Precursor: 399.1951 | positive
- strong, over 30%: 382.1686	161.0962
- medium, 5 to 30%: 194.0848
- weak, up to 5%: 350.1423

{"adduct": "[M+NH4]+", "neutral_mass": "381.1610", "formula": "C19H27NO5S", "groups": "amide; sulfone; methoxy; benzene ring", "smiles": "C1C(C(=O)N(CCOC)C2CCS(=O)(=O)C2)c2ccccc2OC1(C)C", "name": "N-(1,1-dioxo-1lambda6-thiolan-3-yl)-N-(2-methoxyethyl)-2,2-dimethyl-3,4-dihydro-2H-1-benzopyran-4-carboxamide", "instrument": "Orbitrap ID-X", "collision_energy": "15% (normalized)"}
